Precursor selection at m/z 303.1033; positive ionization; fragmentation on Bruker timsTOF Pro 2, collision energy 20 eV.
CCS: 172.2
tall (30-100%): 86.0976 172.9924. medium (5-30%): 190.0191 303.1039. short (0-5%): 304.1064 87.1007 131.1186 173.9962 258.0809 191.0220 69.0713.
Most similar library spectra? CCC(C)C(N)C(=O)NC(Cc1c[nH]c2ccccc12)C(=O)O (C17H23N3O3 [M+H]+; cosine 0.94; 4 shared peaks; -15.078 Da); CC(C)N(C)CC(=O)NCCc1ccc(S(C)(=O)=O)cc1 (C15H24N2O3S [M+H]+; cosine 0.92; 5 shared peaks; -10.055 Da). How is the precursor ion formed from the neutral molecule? [M+H]+. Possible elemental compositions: C12H18F4O2S (-1.1 ppm), C10H23O6PS (+2.4 ppm), C14H20Cl2N2O (+2.5 ppm), C10H18N6OS2 (-7.7 ppm); 55 CHNOPSFCl formulas within 10 ppm. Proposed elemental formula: C14H20Cl2N2O. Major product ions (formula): 190.0191 C8H10Cl2N+; 172.9924 C8H7Cl2+; 131.1186 C6H15N2O+; 86.0976 C5H12N+. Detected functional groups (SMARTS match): amide, primary amine, benzene ring, aryl chloride. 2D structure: CC(NC(=O)C(N)C(C)(C)C)c1cccc(Cl)c1Cl.
